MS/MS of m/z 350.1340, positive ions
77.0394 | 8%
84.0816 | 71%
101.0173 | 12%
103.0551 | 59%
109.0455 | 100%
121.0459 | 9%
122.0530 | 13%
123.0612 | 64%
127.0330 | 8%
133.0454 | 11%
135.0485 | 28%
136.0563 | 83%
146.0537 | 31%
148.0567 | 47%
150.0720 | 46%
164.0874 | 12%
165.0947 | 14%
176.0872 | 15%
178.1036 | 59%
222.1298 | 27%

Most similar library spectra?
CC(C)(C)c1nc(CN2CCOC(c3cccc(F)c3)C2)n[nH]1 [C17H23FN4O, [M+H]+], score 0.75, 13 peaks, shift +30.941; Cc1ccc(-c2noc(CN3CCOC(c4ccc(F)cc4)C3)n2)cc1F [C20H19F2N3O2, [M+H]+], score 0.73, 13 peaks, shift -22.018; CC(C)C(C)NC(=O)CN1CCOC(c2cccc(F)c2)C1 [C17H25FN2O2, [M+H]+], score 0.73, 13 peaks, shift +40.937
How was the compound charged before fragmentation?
[M+H]+
Possible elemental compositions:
C17H20FN3O2S (+2.0 ppm), C14H18F3N3O4 (+5.1 ppm), C17H15N7O2 (-5.7 ppm), C22H20ClNO (+9.7 ppm); 76 CHNOPSFCl formulas within 10 ppm
Which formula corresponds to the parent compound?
C17H20FN3O2S
Structure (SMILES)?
CC1CN(C(C)C(=O)Nc2nccs2)CC(c2ccc(F)cc2)O1
MS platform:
Bruker timsTOF Pro 2
Energy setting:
60 eV
CCS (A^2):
185.9
